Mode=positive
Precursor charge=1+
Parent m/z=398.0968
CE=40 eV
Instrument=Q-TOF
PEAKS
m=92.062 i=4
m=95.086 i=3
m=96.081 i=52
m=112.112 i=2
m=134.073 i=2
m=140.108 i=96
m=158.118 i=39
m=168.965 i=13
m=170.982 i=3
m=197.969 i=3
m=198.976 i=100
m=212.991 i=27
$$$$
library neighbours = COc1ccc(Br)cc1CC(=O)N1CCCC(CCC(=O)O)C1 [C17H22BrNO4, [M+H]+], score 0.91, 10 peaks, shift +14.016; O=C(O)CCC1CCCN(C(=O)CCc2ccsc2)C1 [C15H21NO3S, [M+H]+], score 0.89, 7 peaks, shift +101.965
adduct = [M+H]+
neutral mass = 397.0889
formula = C18H24BrNO4
fragments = 198.976 C8H8BrO+, 140.108 C8H14NO+, 96.081 C6H10N+
groups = carboxylic acid, amide, methoxy, benzene ring, piperidine, aryl bromide
smiles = COc1ccc(Br)cc1CCC(=O)N1CCCC(CCC(=O)O)C1
